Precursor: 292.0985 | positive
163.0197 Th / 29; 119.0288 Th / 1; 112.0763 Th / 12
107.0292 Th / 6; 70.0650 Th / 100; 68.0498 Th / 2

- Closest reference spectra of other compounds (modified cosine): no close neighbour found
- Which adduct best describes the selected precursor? [M+H]+
- Formulas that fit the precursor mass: C15H14FNO4 (+1.8 ppm), C10H17N3O5S (+8.0 ppm), C9H19ClFNO6 (+9.4 ppm); 37 CHNOPSFCl formulas within 10 ppm
- Anyone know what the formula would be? C15H14FNO4
- MS2 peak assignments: 163.0197 C9H4FO2+, 112.0763 C6H10NO+, 70.0650 C4H8N+
- What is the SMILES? CC(=O)N1CCC(OC(=O)c2cc3cc(F)ccc3o2)C1
- MS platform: Bruker timsTOF Pro 2
- Which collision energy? 40 eV
- CCS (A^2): 173.6
